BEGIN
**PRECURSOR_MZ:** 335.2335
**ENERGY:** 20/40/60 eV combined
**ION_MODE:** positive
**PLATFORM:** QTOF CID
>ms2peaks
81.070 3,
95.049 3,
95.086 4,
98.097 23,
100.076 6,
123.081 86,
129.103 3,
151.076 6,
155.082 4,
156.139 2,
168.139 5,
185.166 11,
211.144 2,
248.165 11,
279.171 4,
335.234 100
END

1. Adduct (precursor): [M+H]+
2. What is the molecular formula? C19H30N2O3
3. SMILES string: CCC1CN(C(=O)C(C)c2cc(C)oc2C)CC1N1CCOCC1
